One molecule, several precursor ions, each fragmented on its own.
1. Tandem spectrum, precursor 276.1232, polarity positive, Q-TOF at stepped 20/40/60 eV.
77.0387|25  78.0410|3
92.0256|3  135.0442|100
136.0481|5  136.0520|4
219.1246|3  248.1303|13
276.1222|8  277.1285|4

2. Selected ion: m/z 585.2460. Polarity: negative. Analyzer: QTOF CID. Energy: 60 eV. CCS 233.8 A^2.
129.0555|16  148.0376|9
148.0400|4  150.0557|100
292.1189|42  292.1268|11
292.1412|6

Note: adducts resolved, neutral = 293.1265 from 276.1232 as [M+H-H2O]+, 293.1266 from 585.2460 as [2M-H]-.
{"formula": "C15H19NO5", "fragments": "from the [M+H-H2O]+ precursor, 248.1303 C14H18NO3+, 219.1246 C13H17NO2+, 136.0520 C8H8O2+, 135.0442 C8H7O2+, 77.0387 C6H5+", "smiles": "C1CC(CNC(=O)c2ccccc2OC)(C(=O)O)CCO1"}
